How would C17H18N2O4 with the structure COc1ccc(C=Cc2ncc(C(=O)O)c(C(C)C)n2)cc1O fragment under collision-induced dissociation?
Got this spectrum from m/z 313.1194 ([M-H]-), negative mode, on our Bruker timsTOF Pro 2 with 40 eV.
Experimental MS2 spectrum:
| m/z | rel. int. |
|---|---|
| 160.043 | 2 |
| 185.048 | 3 |
| 212.058 | 9 |
| 225.066 | 6 |
| 226.075 | 100 |
| 239.082 | 10 |
| 241.097 | 11 |
| 253.097 | 15 |
